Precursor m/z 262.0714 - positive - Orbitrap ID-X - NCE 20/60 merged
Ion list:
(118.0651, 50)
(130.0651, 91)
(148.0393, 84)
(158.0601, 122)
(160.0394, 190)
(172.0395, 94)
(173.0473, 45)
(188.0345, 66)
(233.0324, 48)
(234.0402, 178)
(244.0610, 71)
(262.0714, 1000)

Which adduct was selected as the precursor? [M+H]+
What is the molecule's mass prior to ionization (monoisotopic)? 261.0637
Which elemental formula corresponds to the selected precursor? C13H12NO5+
Can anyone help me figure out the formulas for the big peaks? 234.0402 C11H8NO5+; 160.0394 C9H6NO2+; 158.0601 C10H8NO+
What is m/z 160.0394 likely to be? C9H6NO2+
Formula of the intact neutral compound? C13H11NO5
Structural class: Quinoline carboxylic acids
Functional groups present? carboxylic acid, benzene ring, pyridine
Structure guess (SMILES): CCn1cc(C(=O)O)c(=O)c2cc3c(cc21)OCO3
Assigned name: oxolinic acid
